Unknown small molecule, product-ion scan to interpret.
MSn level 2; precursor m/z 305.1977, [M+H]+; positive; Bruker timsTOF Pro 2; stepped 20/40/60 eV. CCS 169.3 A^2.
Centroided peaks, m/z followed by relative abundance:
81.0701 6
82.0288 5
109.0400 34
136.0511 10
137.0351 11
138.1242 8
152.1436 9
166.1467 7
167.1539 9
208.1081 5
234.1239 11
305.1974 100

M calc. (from [M+H]+): 305.1977 - 1.0073 = 304.1904 Da
Exam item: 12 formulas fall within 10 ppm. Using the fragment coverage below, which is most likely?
C16H24N4O2 +1.6 ppm, 93%
C13H25FN4O3 -2.1 ppm, 31%
C11H25ClN8 +4.4 ppm, 79%
C9H21FN10O +6.7 ppm, 45%
best_formula=C16H24N4O2 ppm_error=+1.6 rdbe=7
Diagnostic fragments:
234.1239 C12H16N3O2+, loss of C4H9N
152.1436 C10H18N+, loss of C6H7N3O2
137.0351 C6H5N2O2+, loss of C10H20N2
136.0511 C6H6N3O+, loss of C10H19NO
109.0400 C5H5N2O+, loss of C11H20N2O
The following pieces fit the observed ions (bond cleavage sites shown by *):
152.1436 *CC1CCCCN1CC(*)CC
137.0351 *C(=O)c1ncc(OC)cn1
109.0400 *c1ncc(OC)cn1
What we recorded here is 2-{3-ethyl-octahydro-1H-pyrido[1,2-a]pyrazine-2-carbonyl}-5-methoxypyrimidine, with formula C16H24N4O2 and SMILES CCC1CN2CCCCC2CN1C(=O)c1ncc(OC)cn1.
Stereoisomers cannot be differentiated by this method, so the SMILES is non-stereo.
